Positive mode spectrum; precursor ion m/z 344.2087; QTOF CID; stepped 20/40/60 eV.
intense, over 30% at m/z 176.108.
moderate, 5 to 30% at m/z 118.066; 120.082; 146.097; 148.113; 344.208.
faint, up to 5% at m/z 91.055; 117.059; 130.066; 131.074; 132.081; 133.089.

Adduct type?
[M+H]+
Formula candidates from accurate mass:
C18H25N5O2 (+1.7 ppm), C10H29N7O4S (+3.6 ppm), C10H30ClN9S (-5.6 ppm), C15H31F2NO3S (+6.3 ppm), C16H24F3N5 (+8.9 ppm); 29 CHNOPSFCl formulas within 10 ppm
Formula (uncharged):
C18H25N5O2
Major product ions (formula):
176.108 C11H14NO+; 148.113 C10H14N+; 146.097 C10H12N+
Annotated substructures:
secondary amine, aniline nitrogen, benzene ring, morpholine
Structure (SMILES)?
c1ccc(N2CCOCC2)c(CNCC2CCC(c3ncn[nH]3)O2)c1
Molecule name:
{[2-(morpholin-4-yl)phenyl]methyl}({[(2R,5S)-5-(1H-1,2,4-triazol-5-yl)oxolan-2-yl]methyl})amine
